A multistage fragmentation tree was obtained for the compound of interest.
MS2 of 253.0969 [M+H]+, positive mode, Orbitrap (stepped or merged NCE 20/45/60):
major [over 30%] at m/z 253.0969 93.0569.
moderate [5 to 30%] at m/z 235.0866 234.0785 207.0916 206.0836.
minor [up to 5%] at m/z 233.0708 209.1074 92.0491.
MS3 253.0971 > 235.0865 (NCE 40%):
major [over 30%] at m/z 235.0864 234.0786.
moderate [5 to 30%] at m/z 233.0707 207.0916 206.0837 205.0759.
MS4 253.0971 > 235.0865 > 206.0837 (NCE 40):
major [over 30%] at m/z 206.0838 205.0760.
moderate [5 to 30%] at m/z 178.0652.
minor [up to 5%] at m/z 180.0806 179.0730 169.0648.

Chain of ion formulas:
C15H13N2O2+ -(H2O)-> C15H11N2O+ -(CHO)-> C14H10N2+
What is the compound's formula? C15H12N2O2. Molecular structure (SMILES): OC(=O)c1cc2ccccc2n1Cc1ccncc1.
